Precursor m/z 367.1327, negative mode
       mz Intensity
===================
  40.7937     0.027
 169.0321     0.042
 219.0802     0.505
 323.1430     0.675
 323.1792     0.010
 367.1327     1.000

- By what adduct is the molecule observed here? [M-H]-
- Formula: C17H24N2O5S
- Give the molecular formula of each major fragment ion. 323.1430 C16H23N2O3S-; 219.0802 C8H15N2O3S-; 169.0321 C8H9O2S-
- Name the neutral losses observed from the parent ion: CO2 (carbon dioxide) to 323.1430
- Name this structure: 2,3-dimethyl-5-({4-methyl-octahydro-2H-pyrido[4,3-b][1,4]oxazin-6-yl}sulfonyl)benzoic acid
- Output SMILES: c1c(S(=O)(=O)N2CCC3OCCN(C)C3C2)cc(C(=O)O)c(C)c1C
- MS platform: Orbitrap ID-X
- Which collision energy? 20% (normalized)
